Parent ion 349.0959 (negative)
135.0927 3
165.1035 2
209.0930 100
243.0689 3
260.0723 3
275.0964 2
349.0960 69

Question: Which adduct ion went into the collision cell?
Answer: [M-H]-
Question: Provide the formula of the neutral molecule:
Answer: C17H19ClN2O4
Question: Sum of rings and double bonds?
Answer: 9
Question: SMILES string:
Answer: COc1cc(Cl)ccc1Cn1cc(C2OCCCC2C(=O)O)cn1
Question: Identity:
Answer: (2R,3R)-2-{1-[(4-chloro-2-methoxyphenyl)methyl]-1H-pyrazol-4-yl}oxane-3-carboxylic acid
Question: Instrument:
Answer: Bruker timsTOF Pro 2
Question: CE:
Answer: 20 eV
Question: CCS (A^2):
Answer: 181.8
